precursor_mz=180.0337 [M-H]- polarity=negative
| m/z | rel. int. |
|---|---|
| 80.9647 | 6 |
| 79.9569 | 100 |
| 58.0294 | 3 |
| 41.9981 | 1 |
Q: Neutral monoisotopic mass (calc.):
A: 181.0409
Q: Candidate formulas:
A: C5H11NO4S (+0.5 ppm), C8H8ClN3 (+1.7 ppm), C4H9FN3O2P (-3.7 ppm), C5H9ClFN3O (-4.6 ppm)
Q: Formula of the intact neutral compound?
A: C5H11NO4S
Q: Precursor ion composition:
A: C5H10NO4S-
Q: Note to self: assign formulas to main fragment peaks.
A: 80.9647 HO3S-; 79.9569 O3S-; 58.0294 C2H4NO-
Q: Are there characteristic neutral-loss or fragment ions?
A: 79.9569 = SO3 radical anion
Q: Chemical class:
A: Organic acids and derivatives > Organic sulfonic acids and derivatives > Organosulfonic acids and derivatives
Q: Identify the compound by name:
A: Acamprosate
Q: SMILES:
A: O=S(=O)(O)CCCNC(C)=O
Q: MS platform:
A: Orbitrap ID-X
Q: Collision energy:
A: NCE 60
